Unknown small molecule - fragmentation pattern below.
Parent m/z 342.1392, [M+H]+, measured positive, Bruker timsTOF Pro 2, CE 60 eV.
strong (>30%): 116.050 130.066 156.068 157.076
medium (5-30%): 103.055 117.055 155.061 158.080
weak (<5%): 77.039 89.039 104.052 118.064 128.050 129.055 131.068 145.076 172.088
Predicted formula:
C17H19N5OS
Q: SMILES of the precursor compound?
c1ccc(-c2ncc[nH]2)c(CNc2nc(C3CCOCC3)ns2)c1
Name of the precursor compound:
N-{[2-(1H-imidazol-2-yl)phenyl]methyl}-3-(oxan-4-yl)-1,2,4-thiadiazol-5-amine
